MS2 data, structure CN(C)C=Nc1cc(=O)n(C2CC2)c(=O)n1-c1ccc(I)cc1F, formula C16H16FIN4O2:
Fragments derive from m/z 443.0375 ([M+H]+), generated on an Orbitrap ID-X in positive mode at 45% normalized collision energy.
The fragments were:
MZ = 44.049, RelativeIntensity = 3, assignment = C2H6N+ / MZ = 46.065, RelativeIntensity = 9, assignment = C2H8N+ / MZ = 73.076, RelativeIntensity = 80, assignment = C3H9N2+ / MZ = 84.044, RelativeIntensity = 4 / MZ = 98.071, RelativeIntensity = 5 / MZ = 99.055, RelativeIntensity = 100 / MZ = 123.055, RelativeIntensity = 38, assignment = C6H7N2O+ / MZ = 166.061, RelativeIntensity = 34, assignment = C7H8N3O2+ / MZ = 287.932, RelativeIntensity = 14 / MZ = 292.995, RelativeIntensity = 4 / MZ = 302.979, RelativeIntensity = 13 / MZ = 443.038, RelativeIntensity = 5, assignment = C16H17FIN4O2+
